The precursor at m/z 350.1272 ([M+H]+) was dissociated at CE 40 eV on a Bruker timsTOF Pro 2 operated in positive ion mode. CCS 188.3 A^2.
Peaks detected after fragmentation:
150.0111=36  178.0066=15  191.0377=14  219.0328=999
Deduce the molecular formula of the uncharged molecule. C17H20ClN3O3. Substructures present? amide; alcohol; benzene ring; pyrrolidine; pyrazole; aryl chloride. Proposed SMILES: Cc1nn(-c2ccc(Cl)cc2)cc1C(=O)N1CC(CO)CC1CO.
